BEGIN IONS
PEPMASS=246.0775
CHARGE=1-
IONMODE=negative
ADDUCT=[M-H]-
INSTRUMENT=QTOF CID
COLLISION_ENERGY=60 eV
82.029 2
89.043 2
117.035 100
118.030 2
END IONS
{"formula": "C13H13NO4", "precursor_ion": "C13H12NO4-", "rdbe": "8", "groups": "carboxylic acid, amide, benzene ring, furan", "smiles": "O=C(O)CCCNC(=O)c1cc2ccccc2o1"}
